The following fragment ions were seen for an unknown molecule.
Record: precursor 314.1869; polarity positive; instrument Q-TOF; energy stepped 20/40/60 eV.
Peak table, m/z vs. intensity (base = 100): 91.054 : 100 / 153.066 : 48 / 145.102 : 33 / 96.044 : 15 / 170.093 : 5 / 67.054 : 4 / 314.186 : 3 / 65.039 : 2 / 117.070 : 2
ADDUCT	[M+H]+
NEUTRAL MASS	313.1790
FRAGMENTS	153.066 C7H9N2O2+, 145.102 C11H13+, 91.054 C7H7+
DIAGNOSTIC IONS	91.054 = benzyl/tropylium
FORMULA	C18H23N3O2
RDBE	9
SMILES	Cn1cc(CNC(c2ccccc2)C2CCC2)c(=O)n(C)c1=O
NAME	5-({[cyclobutyl(phenyl)methyl]amino}methyl)-1,3-dimethyl-1,2,3,4-tetrahydropyrimidine-2,4-dione
